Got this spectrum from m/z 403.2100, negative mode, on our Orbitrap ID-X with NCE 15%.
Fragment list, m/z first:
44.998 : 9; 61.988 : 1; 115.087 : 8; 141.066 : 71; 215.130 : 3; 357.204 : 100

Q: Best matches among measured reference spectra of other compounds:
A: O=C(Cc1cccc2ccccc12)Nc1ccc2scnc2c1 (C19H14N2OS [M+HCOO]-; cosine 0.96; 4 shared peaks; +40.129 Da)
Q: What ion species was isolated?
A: [M+HCOO]-
Q: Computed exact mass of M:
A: 358.2117
Q: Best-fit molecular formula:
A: C18H26N6O2
Q: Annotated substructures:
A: amide; urea; pyridine; pyrazole
Q: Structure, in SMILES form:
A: N(C(=O)Nc1cnn(-c2cc(C)ccn2)c1CCC)C(CCC)C(N)=O
